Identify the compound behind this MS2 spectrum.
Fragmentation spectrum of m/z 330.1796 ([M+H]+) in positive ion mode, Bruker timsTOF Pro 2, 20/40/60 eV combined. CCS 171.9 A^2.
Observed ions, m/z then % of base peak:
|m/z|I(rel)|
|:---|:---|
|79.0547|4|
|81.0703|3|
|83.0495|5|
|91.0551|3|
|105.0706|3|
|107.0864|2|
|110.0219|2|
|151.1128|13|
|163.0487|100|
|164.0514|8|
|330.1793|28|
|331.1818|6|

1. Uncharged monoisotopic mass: 329.1715
2. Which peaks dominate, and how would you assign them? 163.0487 C6H6F3N2+, 151.1128 C10H15O+, 83.0495 C5H7O+, 81.0703 C6H9+, 79.0547 C6H7+
3. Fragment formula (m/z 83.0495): C5H7O+
4. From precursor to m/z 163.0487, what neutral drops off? C10H17NO
5. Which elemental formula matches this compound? C16H22F3N3O
6. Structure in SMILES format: C1(NCc2cn(C)nc2C(F)(F)F)C2CCOC2C12CCCC2
